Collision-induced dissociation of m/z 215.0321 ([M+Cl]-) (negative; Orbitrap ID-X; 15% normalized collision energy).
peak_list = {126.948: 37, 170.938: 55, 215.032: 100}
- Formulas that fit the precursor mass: C5H7F3N4 (+2.3 ppm), C7H13FO2S (+3.7 ppm), C6H12O6 (-3.8 ppm)
- Best-fit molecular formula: C6H12O6
